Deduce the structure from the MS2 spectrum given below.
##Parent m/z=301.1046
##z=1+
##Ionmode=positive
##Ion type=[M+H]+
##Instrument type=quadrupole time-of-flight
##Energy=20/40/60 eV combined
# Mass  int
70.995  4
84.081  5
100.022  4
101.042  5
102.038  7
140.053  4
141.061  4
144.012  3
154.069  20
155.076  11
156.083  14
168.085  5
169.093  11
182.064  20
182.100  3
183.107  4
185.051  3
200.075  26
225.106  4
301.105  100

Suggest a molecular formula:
C13H20N2O2S2
What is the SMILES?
Cc1nc(C(C)(C)C)sc1C(=O)N1CCS(=O)CC1
